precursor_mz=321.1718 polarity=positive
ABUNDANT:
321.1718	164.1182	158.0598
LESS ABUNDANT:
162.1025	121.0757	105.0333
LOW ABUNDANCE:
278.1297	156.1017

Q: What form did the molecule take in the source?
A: [M+H]+
Q: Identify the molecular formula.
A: C19H20N4O
Q: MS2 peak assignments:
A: 164.1182 C9H14N3+, 162.1025 C9H12N3+, 158.0598 C10H8NO+, 121.0757 C7H9N2+
Q: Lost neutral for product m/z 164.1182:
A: C10H7NO
Q: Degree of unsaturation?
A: 12
Q: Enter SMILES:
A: c1ccc(-c2oncc2CN2CCN(c3ccccn3)CC2)cc1
Q: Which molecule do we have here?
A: 1-[(5-PHENYL-1,2-OXAZOL-4-YL)METHYL]-4-(PYRIDIN-2-YL)PIPERAZINE
Q: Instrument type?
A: Orbitrap ID-X
Q: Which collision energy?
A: 20% (normalized)
